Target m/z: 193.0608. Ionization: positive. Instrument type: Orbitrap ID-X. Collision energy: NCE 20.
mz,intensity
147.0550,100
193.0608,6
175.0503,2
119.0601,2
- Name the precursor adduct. [M+H]+
- Which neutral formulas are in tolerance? C9H8N2O3 (+0.2 ppm), C7H10F2N2S (+1.3 ppm)
- What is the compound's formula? C9H8N2O3
- Assign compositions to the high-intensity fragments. 147.0550 C8H7N2O+
- Annotated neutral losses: CH2O2 (formic acid (or H2O + CO)) to 147.0550
- Resolved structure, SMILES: O=C(O)Cn1c(=O)[nH]c2ccccc21
